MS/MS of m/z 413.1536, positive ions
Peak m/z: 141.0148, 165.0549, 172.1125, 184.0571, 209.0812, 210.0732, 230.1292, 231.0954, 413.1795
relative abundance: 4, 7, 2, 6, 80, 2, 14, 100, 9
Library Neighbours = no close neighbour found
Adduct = [M+H]+
Neutral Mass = 412.1457
Candidate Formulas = C14H23ClF6N4O (-0.3 ppm), C16H30Cl2N4O2S (-0.8 ppm), C22H24N2O4S (+1.6 ppm), C20H21FN6OS (-4.5 ppm); 87 CHNOPSFCl formulas within 5 ppm
Formula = C22H24N2O4S
Rdbe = 12
Smiles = COc1cc(OC)cc(C(=O)OCCSc2nc(C)c3cc(C)c(C)cc3n2)c1
Instrument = Orbitrap ID-X
Collision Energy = NCE 30
